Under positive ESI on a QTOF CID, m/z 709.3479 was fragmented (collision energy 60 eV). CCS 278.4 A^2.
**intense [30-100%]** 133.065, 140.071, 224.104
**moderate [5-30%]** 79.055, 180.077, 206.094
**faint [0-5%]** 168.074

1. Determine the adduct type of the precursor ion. [2M+H]+
2. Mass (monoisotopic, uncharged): 354.1692
3. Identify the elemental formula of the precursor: C38H45N8O6+
4. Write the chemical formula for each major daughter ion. 206.094 C10H12N3O2+; 180.077 C8H10N3O2+; 133.065 C9H9O+
5. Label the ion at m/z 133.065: C9H9O+
6. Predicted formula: C19H22N4O3
7. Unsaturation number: 11
8. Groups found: amide, lactam, benzene ring
9. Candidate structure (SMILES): Cc1ccc(C)c(C(=O)N2CC(N3CC(c4nc(C)no4)CC3=O)C2)c1
